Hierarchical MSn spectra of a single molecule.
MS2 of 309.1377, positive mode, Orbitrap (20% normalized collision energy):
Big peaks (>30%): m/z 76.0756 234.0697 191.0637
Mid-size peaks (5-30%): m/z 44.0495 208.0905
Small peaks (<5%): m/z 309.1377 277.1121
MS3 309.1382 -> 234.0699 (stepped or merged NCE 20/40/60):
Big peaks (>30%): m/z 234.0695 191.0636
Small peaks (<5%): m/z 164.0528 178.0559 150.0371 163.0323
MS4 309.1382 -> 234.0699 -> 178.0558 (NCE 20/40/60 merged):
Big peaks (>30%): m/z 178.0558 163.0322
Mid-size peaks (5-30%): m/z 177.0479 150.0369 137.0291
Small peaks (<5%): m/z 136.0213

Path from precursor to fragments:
C14H21N4O2S+ -(C3H9NO)-> C11H12N3OS+ -(C2H2NO)-> C9H10N2S+
Q: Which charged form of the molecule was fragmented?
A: [M+H]+
Q: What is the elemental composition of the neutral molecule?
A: C14H20N4O2S
Q: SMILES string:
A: C(CNC(=O)NCCOC)c1ccc(-c2cnn(C)c2)s1
